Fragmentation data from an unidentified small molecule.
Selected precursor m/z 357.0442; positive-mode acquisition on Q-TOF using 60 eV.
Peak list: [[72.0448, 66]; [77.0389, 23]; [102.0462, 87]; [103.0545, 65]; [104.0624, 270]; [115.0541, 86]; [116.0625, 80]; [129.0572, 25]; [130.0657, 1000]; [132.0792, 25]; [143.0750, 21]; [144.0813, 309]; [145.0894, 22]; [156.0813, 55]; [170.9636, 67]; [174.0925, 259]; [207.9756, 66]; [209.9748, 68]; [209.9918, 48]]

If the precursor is [M+H]+, then M = 357.0442 - 1.0073 = 356.0369 Da.
Allowing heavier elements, C14H17BrN2O4 fits at -0.7 ppm (RDBE 7).
Fragment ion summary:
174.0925 C11H12NO+, loss of C3H6BrNO3
144.0813 C10H10N+, loss of C4H8BrNO4
130.0657 C9H8N+, loss of C5H10BrNO4
116.0625 C9H8+, loss of C5H10BrN2O4
115.0541 C9H7+, loss of C5H11BrN2O4
104.0624 C8H8+, loss of C6H10BrN2O4
102.0462 C8H6+, loss of C6H12BrN2O4
Matched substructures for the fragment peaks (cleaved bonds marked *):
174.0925 *CN1CCOC(c2ccccc2*)C1
Correct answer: O=C(O)CNC(=O)CN1CCOC(c2ccccc2Br)C1 with formula C14H17BrN2O4
Caveat: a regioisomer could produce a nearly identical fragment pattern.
